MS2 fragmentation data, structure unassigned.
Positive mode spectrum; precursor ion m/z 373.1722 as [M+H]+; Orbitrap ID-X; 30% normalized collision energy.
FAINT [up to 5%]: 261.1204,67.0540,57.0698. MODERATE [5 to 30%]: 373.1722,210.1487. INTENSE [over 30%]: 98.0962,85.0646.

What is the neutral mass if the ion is [M+H]+? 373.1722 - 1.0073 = 372.1649 Da.
Taking C18H23F3N2O3 from the 42 candidates at 5 ppm (-3.1 ppm error, RDBE 7).
Assign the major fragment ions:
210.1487 C12H20NO2+, loss of C6H4F3NO
98.0962 C6H12N+, loss of C12H12F3NO3
85.0646 C5H9O+, loss of C13H15F3N2O2
Substructure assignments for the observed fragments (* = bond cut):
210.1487 *CC1CCN(C(=O)C2CCCCO2)CC1
98.0962 *CC1CCN(*)CC1
85.0646 *C1CCCCO1
Result: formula C18H23F3N2O3, SMILES O=C(C1CCCCO1)N1CCC(COc2cccc(C(F)(F)F)n2)CC1
